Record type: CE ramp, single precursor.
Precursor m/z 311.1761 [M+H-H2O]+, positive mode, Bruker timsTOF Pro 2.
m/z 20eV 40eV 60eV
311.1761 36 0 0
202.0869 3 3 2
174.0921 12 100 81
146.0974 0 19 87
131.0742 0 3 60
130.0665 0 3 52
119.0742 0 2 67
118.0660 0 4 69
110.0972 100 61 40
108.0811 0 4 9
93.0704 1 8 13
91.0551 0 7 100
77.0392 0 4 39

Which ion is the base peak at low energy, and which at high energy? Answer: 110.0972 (C7H12N+) and 91.0551 (C7H7+), respectively.
- Determine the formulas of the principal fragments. 174.0921 C11H12NO+; 146.0974 C10H12N+; 131.0742 C9H9N+; 130.0665 C9H8N+; 119.0742 C8H9N+; 118.0660 C8H8N+; 110.0972 C7H12N+; 93.0704 C7H9+
- What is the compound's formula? C19H24N2O3
- Resolved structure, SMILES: O=C(Cc1cccc(N2CCCC2=O)c1)N1CCC(O)(C2CC2)C1
